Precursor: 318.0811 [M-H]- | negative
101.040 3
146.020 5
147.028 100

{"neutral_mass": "319.0878", "formula": "C16H17NO4S", "smiles": "Cc1c(C(=O)N2CCOC(CC(=O)O)C2)sc2ccccc12", "instrument": "Bruker timsTOF Pro 2", "collision_energy": "40 eV", "ccs": "177.4"}
